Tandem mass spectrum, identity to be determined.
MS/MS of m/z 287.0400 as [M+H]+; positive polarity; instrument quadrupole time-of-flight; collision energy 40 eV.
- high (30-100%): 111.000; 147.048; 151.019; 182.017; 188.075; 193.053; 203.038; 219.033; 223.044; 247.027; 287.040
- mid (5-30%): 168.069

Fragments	247.027 C12H8ClN2O2+; 223.044 C11H9ClFN2+; 203.038 C11H8ClN2+; 193.053 C10H10ClN2+; 188.075 C11H9FN2+
Formula	C12H9ClF2N2O2
Smiles	n1c(C)c(C(=O)O)c(C(F)F)n1-c1ccccc1Cl
